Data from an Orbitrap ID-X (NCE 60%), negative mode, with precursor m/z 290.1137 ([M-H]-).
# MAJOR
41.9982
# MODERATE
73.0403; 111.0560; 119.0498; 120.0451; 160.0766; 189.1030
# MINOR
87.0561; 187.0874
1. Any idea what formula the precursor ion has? C14H16N3O4-
2. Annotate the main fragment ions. 120.0451 C7H6NO-, 119.0498 C8H7O-, 41.9982 CNO-
3. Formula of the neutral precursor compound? C14H17N3O4
4. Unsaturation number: 8
5. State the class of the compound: Organic acids and derivatives / Carboxylic acids and derivatives
6. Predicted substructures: carboxylic acid; amide; primary amine; benzene ring; pyrrolidine
7. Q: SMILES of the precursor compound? NCC(=O)N1CC(NC(=O)c2ccccc2)CC1C(=O)O
8. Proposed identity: Danegaptide
